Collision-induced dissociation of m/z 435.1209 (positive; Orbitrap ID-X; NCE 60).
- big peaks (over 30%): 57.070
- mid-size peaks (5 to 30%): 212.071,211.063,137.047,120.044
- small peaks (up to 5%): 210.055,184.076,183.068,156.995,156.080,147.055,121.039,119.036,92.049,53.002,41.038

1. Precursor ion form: [M+H]+
2. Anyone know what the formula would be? C20H22N2O7S
3. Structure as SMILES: CC(C)(C)C(=O)Oc1ccc(S(=O)(=O)Nc2ccccc2C(=O)NCC(=O)O)cc1
4. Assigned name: Sivelestat
